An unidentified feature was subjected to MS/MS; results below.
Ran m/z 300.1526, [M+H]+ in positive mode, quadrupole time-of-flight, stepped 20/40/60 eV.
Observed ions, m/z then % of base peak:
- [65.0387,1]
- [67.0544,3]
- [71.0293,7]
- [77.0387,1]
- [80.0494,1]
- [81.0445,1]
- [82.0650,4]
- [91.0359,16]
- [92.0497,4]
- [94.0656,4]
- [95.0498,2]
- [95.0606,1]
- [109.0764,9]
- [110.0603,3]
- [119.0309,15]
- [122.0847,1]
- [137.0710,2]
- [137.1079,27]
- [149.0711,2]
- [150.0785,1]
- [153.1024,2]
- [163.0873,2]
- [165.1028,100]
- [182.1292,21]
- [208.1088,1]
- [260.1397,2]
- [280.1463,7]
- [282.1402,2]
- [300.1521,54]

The [M+H]+ assignment implies a neutral mass of 300.1526 - 1.0073 = 299.1453 Da.
Elemental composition C14H19F2N3O2 (+2.6 ppm, RDBE 6), picked from 23 formulas within 10 ppm.
Fragment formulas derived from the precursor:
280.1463 C14H19FN3O2+, loss of hydrogen fluoride (FH)
182.1292 C9H16N3O+, loss of C5H4F2O
119.0309 C5H5F2O+, loss of C9H15N3O
109.0764 C6H9N2+, loss of C8H11F2NO2
91.0359 C4H5F2+, loss of C10H15N3O2
82.0650 C5H8N+, loss of C9H12F2N2O2
71.0293 C4H4F+, loss of C10H16FN3O2
Substructure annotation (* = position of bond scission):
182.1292 *NCc1c(CC)c(CC)n[nH]c1=O
119.0309 *C(=O)C1CC1C(F)F
91.0359 *C1CC1C(F)F
The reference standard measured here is (1S,2S)-N-[(5,6-diethyl-3-oxo-2,3-dihydropyridazin-4-yl)methyl]-2-(difluoromethyl)cyclopropane-1-carboxamide, C14H19F2N3O2, CCc1n[nH]c(=O)c(CNC(=O)C2CC2C(F)F)c1CC.
